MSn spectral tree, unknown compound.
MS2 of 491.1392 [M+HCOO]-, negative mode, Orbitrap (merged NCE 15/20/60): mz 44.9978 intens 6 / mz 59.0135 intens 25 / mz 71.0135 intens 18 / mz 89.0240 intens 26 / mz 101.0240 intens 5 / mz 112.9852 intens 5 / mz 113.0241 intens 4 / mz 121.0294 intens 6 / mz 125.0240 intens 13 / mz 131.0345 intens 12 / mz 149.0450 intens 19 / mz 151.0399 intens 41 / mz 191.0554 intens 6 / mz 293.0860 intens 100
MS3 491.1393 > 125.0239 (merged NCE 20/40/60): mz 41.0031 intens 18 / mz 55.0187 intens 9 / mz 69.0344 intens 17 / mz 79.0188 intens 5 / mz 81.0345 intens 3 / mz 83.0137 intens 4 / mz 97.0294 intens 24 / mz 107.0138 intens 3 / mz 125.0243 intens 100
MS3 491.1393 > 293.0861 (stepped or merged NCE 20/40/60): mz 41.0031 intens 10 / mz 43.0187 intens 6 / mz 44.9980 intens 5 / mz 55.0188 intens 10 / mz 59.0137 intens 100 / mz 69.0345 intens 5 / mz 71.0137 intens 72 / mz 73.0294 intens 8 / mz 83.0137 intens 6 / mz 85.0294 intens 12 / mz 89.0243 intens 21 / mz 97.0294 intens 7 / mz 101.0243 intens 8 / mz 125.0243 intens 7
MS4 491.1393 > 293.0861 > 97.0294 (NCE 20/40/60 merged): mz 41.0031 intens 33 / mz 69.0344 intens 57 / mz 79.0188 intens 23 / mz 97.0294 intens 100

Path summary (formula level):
C20H27O14- -(C14H22O11)-> C6H5O3-
C20H27O14- -(C9H10O5)-> C11H17O9- -(C6H12O7)-> C5H5O2-
Which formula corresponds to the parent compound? C19H26O12
Translate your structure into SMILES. COC(=O)c1ccccc1OC1OC(COC2OCC(O)C(O)C2O)C(O)C(O)C1O
Molecule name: Gaultherin
List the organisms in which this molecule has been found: Paeonia tenuifolia, Paeonia anomala, Gaultheria pyroloides, Gaultheria pyrolifolia and others
